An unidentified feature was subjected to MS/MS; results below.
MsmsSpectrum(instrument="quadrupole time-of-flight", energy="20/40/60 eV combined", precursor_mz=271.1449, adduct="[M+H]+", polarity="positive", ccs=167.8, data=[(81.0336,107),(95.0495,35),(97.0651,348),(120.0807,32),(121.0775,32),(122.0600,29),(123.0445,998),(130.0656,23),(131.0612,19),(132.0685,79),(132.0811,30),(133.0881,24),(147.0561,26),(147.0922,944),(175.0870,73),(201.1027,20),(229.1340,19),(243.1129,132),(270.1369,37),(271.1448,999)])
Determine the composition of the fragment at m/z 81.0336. C5H5O+. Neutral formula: C16H18N2O2. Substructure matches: amide; aniline nitrogen; benzene ring; furan. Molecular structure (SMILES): Cc1cc(C(=O)Nc2ccc3c(c2)CCCN3)c(C)o1. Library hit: 2,5-dimethyl-N-(1,2,3,4-tetrahydroquinolin-6-yl)furan-3-carboxamide.
